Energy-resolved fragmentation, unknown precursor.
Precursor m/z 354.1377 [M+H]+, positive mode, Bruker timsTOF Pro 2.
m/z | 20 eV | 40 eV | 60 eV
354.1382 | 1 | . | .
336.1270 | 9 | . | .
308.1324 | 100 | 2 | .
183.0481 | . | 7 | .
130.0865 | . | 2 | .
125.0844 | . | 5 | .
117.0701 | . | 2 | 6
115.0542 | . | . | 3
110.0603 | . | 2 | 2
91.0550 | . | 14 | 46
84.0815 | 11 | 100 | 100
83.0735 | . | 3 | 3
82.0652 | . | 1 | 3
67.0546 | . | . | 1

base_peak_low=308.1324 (C16H22NO3S+); base_peak_high=84.0815 (C5H10N+)
1. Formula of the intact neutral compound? C17H23NO5S
2. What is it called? 1-[2-(3-phenylpropanesulfonyl)acetyl]piperidine-2-carboxylic acid
3. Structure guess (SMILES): O=C(O)C1CCCCN1C(=O)CS(=O)(=O)CCCc1ccccc1
